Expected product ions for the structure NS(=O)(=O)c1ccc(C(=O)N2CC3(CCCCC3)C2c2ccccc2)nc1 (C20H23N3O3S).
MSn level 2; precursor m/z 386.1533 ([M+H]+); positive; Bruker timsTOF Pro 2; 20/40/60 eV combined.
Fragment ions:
78.034  16 C5H4N+; 117.070  24 C9H9+; 143.086  11 C11H11+; 157.007  93 C5H5N2O2S+; 185.002  51 C6H5N2O3S+; 185.133  37 C14H17+; 202.029  16; 214.029  100
CCS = 196.6
